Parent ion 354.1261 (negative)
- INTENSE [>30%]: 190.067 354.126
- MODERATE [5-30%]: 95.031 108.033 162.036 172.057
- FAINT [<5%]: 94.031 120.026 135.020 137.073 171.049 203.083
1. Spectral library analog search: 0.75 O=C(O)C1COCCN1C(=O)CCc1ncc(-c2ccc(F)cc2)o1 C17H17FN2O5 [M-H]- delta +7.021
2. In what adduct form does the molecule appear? [M-H]-
3. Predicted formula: C19H18FN3O3
4. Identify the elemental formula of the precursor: C19H17FN3O3-
5. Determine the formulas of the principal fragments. 190.067 C11H9FNO-; 172.057 C11H7FN-; 162.036 C9H5FNO-; 108.033 C5H4N2O-; 95.031 C6H4F-
6. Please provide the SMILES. CCn1cc(NC(=O)CCc2ncc(-c3ccc(F)cc3)o2)ccc1=O
7. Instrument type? Bruker timsTOF Pro 2
8. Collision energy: 20/40/60 eV combined
9. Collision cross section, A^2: 188.1
